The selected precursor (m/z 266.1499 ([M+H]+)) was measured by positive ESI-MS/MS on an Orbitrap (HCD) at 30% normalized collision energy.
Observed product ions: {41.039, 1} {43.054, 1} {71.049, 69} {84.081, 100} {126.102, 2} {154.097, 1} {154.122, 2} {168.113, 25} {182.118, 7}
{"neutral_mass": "265.1426", "precursor_ion": "C13H20N3O3+", "fragments": "182.118 C10H16NO2+; 168.113 C8H14N3O+; 84.081 C5H10N+; 71.049 C4H7O+", "diagnostic_ions": "84.081 = tetrahydropyridinium (piperidine type)", "formula": "C13H19N3O3", "rdbe": "6", "groups": "amide, piperidine", "smiles": "Cc1nc(C2CCCCN2C(=O)C2CCCO2)no1"}
